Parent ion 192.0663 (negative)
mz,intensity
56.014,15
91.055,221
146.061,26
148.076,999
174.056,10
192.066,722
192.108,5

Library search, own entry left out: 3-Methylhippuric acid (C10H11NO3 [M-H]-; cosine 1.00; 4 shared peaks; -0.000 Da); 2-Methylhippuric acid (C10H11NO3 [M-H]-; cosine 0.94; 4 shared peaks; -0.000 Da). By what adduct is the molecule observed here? [M-H]-. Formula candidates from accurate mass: C8H13F2NS (-0.5 ppm), C10H11NO3 (-1.6 ppm), C5H12ClN5O (+2.8 ppm). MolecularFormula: C10H11NO3. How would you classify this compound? Carboxylic acids and derivatives. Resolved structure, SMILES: Cc1ccc(C(=O)NCC(=O)O)cc1. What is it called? 4-Methylhippuric acid. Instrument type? Orbitrap ID-X. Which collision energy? NCE 20.
